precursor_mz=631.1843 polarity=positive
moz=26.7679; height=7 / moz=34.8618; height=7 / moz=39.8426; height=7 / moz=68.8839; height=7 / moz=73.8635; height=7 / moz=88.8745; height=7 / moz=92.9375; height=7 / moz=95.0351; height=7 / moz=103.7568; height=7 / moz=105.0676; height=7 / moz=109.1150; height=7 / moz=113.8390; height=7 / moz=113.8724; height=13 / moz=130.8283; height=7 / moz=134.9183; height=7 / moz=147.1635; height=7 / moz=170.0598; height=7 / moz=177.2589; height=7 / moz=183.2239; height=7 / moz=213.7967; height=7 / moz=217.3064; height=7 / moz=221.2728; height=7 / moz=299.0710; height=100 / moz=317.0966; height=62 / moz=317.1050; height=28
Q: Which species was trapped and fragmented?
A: [2M+H]+
Q: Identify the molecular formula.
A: C12H17N3O5S
Q: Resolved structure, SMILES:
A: S(=O)(=O)(c1ccc(OC)c(C(N)=O)c1)N(C)CC(=O)NC
Q: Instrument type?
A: Bruker timsTOF Pro 2
Q: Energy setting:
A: 20/40/60 eV combined
Q: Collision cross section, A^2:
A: 252.7
